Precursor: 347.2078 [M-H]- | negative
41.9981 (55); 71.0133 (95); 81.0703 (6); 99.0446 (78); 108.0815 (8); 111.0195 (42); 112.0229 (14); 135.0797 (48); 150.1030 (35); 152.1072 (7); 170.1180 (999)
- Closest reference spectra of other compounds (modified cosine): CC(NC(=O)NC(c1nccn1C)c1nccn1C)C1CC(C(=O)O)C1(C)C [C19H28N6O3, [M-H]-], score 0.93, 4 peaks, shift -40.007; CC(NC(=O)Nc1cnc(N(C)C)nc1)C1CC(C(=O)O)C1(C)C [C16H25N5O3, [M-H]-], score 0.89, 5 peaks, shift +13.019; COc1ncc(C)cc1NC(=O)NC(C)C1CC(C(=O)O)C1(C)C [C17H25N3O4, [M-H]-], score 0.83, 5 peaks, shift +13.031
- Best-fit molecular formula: C18H28N4O3
- Which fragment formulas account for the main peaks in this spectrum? 170.1180 C9H16NO2-, 150.1030 C8H12N3-, 135.0797 C7H9N3-, 99.0446 C5H7O2-, 71.0133 C3H3O2-, 41.9981 CNO-
- Telltale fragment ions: 41.9981 = cyanate
- Resolved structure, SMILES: Cc1ccc(NC(=O)NC(C)C2CC(C(=O)O)C2(C)C)c(N(C)C)n1
- MS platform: Orbitrap ID-X
- CE: 60% (normalized)
